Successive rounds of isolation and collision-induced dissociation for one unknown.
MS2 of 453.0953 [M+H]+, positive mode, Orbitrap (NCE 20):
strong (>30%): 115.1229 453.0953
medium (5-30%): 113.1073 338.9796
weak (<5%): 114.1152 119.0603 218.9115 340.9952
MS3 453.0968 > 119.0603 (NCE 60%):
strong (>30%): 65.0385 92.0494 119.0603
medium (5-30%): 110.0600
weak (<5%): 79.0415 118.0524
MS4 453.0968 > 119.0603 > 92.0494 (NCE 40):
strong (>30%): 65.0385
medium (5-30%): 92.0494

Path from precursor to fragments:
C19H26BrN4O2S+ -(C12H19BrN2O2S)-> C7H7N2+ -(CHN)-> C6H6N+
Top-ranked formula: C19H25BrN4O2S. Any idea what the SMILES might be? n1cccc(C(CNS(=O)(=O)c2ccc(Br)cc2)N2CCN(CC)CC2)c1.
